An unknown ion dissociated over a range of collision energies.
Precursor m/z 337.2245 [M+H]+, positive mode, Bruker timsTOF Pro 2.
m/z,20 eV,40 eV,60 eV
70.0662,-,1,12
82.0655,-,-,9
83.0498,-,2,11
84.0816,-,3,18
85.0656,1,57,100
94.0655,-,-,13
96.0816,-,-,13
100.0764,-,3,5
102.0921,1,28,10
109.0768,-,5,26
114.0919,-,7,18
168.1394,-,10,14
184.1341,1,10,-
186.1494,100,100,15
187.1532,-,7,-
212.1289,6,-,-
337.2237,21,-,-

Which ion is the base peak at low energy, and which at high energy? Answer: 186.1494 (C10H20NO2+) and 85.0656 (C5H9O+), respectively.
Question: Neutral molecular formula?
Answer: C17H28N4O3
Question: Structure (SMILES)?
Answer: C(Cc1cnn(C)c1)NC(=O)N(CC1CCCO1)CC1CCCO1
